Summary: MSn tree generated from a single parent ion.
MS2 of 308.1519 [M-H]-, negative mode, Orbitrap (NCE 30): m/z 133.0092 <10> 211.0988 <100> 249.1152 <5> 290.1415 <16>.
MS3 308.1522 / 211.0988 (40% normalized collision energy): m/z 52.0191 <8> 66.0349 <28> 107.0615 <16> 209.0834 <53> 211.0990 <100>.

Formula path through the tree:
C17H18N5O-, minus C5H7NO gives C12H11N4-
What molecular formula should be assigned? C17H19N5O. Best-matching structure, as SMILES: CC1=NOC(CNc2nc(-c3cccnc3)nc3c2CCC3)C1.
